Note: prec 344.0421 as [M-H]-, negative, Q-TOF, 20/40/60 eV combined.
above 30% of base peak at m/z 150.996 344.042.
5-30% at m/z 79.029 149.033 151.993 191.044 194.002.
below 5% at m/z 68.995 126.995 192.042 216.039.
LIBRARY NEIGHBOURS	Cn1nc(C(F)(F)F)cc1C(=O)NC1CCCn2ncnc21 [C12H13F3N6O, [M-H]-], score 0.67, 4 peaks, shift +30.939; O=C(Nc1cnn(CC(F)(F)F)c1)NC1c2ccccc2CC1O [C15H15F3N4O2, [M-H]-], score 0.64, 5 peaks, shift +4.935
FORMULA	C14H11ClF3N3O2
PRECURSOR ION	C14H10ClF3N3O2-
FRAGMENTS	194.002 C9H5ClNO2-, 150.996 C8H4ClO-, 149.033 C5H4F3N2-
GROUPS	amide; benzene ring; pyrazole; trifluoromethyl; aryl chloride
SMILES	C1Oc2c(Cl)cccc2C1NC(=O)c1cc(C(F)(F)F)nn1C
NAME	N-(7-chloro-2,3-dihydro-1-benzofuran-3-yl)-1-methyl-3-(trifluoromethyl)-1H-pyrazole-5-carboxamide
